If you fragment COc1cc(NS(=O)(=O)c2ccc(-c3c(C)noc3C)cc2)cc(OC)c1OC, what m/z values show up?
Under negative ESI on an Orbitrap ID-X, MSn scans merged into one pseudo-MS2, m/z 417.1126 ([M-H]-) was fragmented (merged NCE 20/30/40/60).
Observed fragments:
**Tall, > 30 %** 65.998; 67.006; 140.051 [C10H6N-]; 171.069; 172.077 [C11H10NO-]; 182.061; 209.072; 236.038 [C11H10NO3S-]; 238.051; 387.065 [C18H15N2O6S-]
**Medium, 5–30 %** 128.051 [C9H6N-]; 129.058 [C9H7N-]; 130.066 [C9H8N-]; 157.053; 198.056; 237.067; 251.082; 266.046; 402.089 [C19H18N2O6S-]; 417.112 [C20H21N2O6S-]
